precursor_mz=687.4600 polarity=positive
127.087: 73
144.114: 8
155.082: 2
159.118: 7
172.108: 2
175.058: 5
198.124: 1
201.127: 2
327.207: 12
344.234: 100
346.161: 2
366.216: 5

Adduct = [2M+H]+
Formula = C20H29N3O2
Smiles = C1CC(NC(=O)CC2CCC(C)(C)c3ccccc32)CCN1C(N)=O
Instrument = Bruker timsTOF Pro 2
Collision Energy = 20/40/60 eV combined
Ccs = 262.3
